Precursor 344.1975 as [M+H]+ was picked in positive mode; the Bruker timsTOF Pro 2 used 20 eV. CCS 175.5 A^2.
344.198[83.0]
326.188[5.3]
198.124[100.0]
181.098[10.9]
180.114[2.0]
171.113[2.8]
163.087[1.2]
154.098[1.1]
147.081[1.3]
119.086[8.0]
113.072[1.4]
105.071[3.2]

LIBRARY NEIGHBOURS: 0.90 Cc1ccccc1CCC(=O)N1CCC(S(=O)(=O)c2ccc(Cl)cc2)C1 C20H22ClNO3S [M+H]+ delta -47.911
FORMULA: C19H25N3O3
FRAGMENTS: 198.124 C9H16N3O2+, 181.098 C9H13N2O2+, 119.086 C9H11+
SMILES: C(=O)(CCc1ccccc1C)NC1COCC1Oc1cnn(CC)c1
